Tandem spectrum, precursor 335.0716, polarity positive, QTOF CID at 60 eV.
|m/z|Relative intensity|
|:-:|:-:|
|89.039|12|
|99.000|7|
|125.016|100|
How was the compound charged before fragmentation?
[M+H]+
Neutral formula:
C17H16Cl2N2O
Enter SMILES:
O=C(NC1CC1)c1ccc(NCc2ccccc2Cl)cc1Cl
